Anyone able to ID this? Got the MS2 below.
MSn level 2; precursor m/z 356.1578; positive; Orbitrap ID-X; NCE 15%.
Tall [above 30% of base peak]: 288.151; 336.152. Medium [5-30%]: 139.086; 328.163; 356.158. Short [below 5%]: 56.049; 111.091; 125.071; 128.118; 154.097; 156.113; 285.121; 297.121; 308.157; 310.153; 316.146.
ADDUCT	[M+H]+
NEUTRAL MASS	355.1508
PRECURSOR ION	C17H21F3N3O2+
FORMULA	C17H20F3N3O2
GROUPS	amide; lactam; tertiary amine; benzene ring; piperazine; trifluoromethyl
SMILES	O=C1CN(C2CN(C(=O)CCc3ccc(C(F)(F)F)cc3)C2)CCN1
